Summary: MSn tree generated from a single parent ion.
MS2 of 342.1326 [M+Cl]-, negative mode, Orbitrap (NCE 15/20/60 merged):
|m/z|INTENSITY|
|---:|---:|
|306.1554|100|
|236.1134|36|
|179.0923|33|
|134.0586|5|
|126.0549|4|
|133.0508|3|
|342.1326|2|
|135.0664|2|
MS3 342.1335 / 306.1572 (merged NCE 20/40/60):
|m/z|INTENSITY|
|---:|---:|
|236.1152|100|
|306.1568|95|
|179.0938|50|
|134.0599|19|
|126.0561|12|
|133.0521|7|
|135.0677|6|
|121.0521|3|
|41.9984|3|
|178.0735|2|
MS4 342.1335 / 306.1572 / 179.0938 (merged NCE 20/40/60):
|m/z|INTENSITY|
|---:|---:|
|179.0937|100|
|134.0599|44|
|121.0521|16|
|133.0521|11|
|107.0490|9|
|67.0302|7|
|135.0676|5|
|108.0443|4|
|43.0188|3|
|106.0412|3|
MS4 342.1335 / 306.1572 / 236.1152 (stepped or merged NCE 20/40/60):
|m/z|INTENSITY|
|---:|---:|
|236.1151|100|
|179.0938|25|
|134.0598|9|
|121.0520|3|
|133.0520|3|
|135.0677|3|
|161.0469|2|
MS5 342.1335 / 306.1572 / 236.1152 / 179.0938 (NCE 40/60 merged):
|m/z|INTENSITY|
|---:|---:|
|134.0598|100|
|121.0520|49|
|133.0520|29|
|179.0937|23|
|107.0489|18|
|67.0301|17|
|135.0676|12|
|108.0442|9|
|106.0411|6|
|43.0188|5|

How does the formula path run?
C14H21ClN5O3-, minus ClH gives C14H20N5O3-, minus C6H9NO2 gives C8H11N4O-
C14H21ClN5O3-, minus ClH gives C14H20N5O3-, minus C4H6O gives C10H14N5O2-, minus C2H3NO gives C8H11N4O-
Q: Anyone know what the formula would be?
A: C14H21N5O3
Q: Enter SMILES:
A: C(=O)(CCC)NCC(=O)Nc1cnc(N2CCOCC2)nc1
